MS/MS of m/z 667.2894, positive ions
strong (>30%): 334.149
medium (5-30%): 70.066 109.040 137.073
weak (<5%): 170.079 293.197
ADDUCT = [2M+H]+
FORMULA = C13H18F3N5O2
PRECURSOR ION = C26H37F6N10O4+
DIAGNOSTIC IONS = 70.066 = pyrrolinium (proline/pyrrolidine immonium)
RDBE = 6
GROUPS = amide, secondary amine, morpholine, pyrrolidine, trifluoromethyl
SMILES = CC1C(C(F)(F)F)OCCN1C(=O)c1cn(C2CCNC2)nn1
INSTRUMENT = Bruker timsTOF Pro 2
COLLISION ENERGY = 20/40/60 eV combined
CCS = 248.7
